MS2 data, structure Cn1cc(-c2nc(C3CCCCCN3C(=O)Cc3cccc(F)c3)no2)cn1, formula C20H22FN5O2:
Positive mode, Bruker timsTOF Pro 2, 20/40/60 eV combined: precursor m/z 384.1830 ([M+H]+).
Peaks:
strong (>30%): 98.0973 [C6H12N+]
medium (5-30%): 109.0419 234.1297 [C14H17FNO+] 248.1513 384.1842 [C20H23FN5O2+]
weak (<5%): 258.1406 [C15H17FN3+] 123.0925
